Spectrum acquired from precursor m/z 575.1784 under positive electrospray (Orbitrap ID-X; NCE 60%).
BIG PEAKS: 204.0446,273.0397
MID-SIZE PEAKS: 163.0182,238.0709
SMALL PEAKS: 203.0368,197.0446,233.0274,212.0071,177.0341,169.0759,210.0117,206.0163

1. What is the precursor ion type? [M+H]+
2. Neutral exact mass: 574.1707
3. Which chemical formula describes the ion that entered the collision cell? C27H27ClF3N6O3+
4. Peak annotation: 273.0397 C12H9ClF3N2+; 233.0274 C12H7ClFN2+; 203.0368 C11H8ClN2+
5. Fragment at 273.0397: C12H9ClF3N2+
6. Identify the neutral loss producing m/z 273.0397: C15H18N4O3
7. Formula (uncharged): C27H26ClF3N6O3
8. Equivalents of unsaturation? 16
9. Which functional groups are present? ester, primary amine, benzene ring, pyrazole, pyrimidine, trifluoromethyl, aryl chloride
10. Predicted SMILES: CCOC(=O)C(N)Cc1ccc(-c2cc(OC(c3ccc(Cl)cc3-n3ccc(C)n3)C(F)(F)F)nc(N)n2)cc1
11. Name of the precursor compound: Telotristat ethyl
